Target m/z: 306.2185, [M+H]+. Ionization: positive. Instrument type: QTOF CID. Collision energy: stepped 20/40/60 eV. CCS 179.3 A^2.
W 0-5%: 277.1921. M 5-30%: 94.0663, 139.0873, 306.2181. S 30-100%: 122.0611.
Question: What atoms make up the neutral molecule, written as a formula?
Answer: C17H27N3O2
Question: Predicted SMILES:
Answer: Cc1c[nH]c(=O)c(CNC(=O)C(CN)C2CCCCCC2)c1
